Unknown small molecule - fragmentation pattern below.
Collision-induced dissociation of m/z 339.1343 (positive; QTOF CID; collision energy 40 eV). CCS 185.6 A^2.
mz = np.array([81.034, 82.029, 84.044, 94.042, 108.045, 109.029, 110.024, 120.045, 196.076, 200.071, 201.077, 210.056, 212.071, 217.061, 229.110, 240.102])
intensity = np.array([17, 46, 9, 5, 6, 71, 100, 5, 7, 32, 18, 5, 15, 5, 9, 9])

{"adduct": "[M+H]+", "formula": "C19H18N2O4", "smiles": "CCOc1ccc(Oc2ccccc2NC(=O)c2cc(C)no2)cc1"}
